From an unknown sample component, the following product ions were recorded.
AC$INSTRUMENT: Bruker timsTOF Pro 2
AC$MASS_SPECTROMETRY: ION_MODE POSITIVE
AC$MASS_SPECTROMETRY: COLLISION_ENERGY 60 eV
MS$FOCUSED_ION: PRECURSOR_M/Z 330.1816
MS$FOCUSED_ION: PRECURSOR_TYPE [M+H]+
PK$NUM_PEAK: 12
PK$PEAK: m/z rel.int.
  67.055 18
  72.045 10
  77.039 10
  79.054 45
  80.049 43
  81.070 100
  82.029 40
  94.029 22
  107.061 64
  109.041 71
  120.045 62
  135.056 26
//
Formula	C18H23N3O3
Name	N-(2-cyclohexylcyclopropyl)-3-[3-(furan-3-yl)-1,2,4-oxadiazol-5-yl]propanamide
Smiles	O=C(CCc1nc(-c2ccoc2)no1)NC1CC1C1CCCCC1
